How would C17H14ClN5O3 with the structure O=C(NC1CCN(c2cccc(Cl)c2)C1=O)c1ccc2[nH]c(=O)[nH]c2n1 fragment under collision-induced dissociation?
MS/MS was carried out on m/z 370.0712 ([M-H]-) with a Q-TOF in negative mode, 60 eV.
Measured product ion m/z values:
89.015 <5%>
90.021 <2%>
91.030 <7%>
91.039 <3%>
105.034 <2%>
107.025 <23%> (C5H3N2O-)
133.027 <19%>
134.036 <100%> (C6H4N3O-)
159.031 <4%> (C7H3N4O-)
203.058 <3%> (C9H7N4O2-)
Collision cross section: 196.6
